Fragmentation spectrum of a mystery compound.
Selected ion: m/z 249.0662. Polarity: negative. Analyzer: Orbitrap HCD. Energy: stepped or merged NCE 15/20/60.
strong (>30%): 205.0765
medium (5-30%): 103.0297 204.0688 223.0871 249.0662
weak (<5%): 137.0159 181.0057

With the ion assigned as [M-H]-, the free molecule has mass 249.0662 + 1.0073 = 250.0735.
How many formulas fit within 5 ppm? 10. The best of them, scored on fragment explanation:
C7H11F5N2O2 -2.4 ppm, 81%
C15H10N2O2 -3.0 ppm, 82%
C6H12FN6O2P -3.4 ppm, 85%
Fragment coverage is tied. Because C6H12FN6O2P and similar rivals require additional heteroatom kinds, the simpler C15H10N2O2 is chosen (-3.0 ppm; RDBE 12).
Identify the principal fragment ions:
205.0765 C14H9N2-, loss of carbon dioxide (CO2)
204.0688 C14H8N2-, loss of CHO2
Substructure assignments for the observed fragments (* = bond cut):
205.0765 *c1cc(-c2cccnc2)nc2ccccc12
204.0688 *c1cc(-c2cccnc2)nc2ccccc12
It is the C15H10N2O2 compound drawn as O=C(O)c1cc(-c2cccnc2)nc2ccccc12.
